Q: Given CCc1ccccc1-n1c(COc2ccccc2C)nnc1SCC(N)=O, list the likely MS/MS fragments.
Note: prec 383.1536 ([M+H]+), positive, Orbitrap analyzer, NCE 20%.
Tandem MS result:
185.0951:26 186.1028:100 218.0751:88 231.0832:5 258.0698:22 259.0780:3 275.0967:9 366.1270:31 383.1541:54
